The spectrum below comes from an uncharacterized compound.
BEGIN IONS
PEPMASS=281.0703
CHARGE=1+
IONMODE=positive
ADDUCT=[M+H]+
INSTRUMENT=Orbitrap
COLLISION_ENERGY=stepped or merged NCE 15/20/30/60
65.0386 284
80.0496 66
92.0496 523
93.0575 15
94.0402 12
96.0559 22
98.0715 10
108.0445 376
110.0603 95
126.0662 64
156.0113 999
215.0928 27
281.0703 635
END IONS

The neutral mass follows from [M+H]+ as 281.0703 - 1.0073 = 280.0630 Da.
Tolerance 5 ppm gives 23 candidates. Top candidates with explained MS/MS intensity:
C11H12N4O3S 0.0 ppm, 100%
C9H6F2N8O -0.9 ppm, 99%
C11H10ClFN6 -3.3 ppm, 93%
C8H13FN4O4S -4.0 ppm, 99%
C11H12N4O3S explains m/z 98.0715 as C4H8N3+, a fragment for which C9H6F2N8O has no subformula.
Going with C11H12N4O3S here - most fragments fit it, 0.0 ppm off, RDBE 8.
So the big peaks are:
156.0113 C6H6NO2S+, loss of C5H7N3O
126.0662 C5H8N3O+, loss of C6H5NO2S
92.0496 C6H6N+, loss of C5H7N3O3S
Name: Sulfalene; Formula: C11H12N4O3S; SMILES: COc1nccnc1NS(=O)(=O)c1ccc(N)cc1
